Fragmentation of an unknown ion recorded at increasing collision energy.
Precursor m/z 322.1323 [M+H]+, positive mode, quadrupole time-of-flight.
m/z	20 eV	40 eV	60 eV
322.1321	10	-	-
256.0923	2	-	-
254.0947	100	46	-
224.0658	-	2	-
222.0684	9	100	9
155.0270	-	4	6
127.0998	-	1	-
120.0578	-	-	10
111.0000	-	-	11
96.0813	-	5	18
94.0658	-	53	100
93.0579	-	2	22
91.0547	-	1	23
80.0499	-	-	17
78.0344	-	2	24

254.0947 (C13H17ClNO2+) is most intense at low collision energy but is overtaken by 94.0658 (C6H8N+) at high collision energy.
{"fragments": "254.0947 C13H17ClNO2+, 222.0684 C12H13ClNO+, 111.0000 C6H4Cl+, 96.0813 C6H10N+, 94.0658 C6H8N+, 93.0579 C6H7N+, 91.0547 C7H7+, 80.0499 C5H6N+", "formula": "C16H20ClN3O2", "name": "2-[(4R)-1-[2-(3-chlorophenoxy)ethyl]-4-methoxypyrrolidin-2-yl]-1H-imidazole", "smiles": "C1(c2ncc[nH]2)CC(OC)CN1CCOc1cccc(Cl)c1"}
